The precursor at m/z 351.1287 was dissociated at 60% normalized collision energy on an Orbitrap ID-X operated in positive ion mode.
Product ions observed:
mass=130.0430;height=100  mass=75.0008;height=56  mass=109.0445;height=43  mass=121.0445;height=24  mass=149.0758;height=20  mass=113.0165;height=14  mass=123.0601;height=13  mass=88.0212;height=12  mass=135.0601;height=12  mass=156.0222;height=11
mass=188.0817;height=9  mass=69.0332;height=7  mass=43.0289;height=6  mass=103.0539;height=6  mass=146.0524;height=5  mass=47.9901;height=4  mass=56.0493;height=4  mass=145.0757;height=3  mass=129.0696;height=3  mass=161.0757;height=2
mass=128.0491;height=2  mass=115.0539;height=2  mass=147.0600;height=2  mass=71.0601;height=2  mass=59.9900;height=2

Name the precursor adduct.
[M+H]+
Neutral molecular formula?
C16H19FN4O2S
Top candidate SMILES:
CCc1nnc(NC(=O)NC2(c3ccc(F)cc3)CCOCC2)s1
